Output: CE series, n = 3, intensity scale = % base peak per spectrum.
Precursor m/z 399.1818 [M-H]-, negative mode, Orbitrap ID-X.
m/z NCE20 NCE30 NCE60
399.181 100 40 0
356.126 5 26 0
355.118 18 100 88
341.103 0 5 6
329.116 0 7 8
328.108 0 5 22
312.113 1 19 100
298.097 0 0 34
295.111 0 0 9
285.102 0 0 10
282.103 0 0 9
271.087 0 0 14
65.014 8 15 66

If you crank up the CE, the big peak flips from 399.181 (C24H23N4O2-) to 312.113 (C20H14N3O-).
1. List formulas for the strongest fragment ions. 356.126 C21H16N4O2-, 355.118 C21H15N4O2-, 328.108 C20H14N3O2-, 312.113 C20H14N3O-, 271.087 C18H11N2O-, 65.014 C3HN2-
2. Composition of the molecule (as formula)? C24H24N4O2
3. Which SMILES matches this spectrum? Cc1[nH]nc2c1C(c1cc(CO)cc(-c3ccccc3)c1)(C(C)C)C(C#N)=C(N)O2
4. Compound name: SHIN1
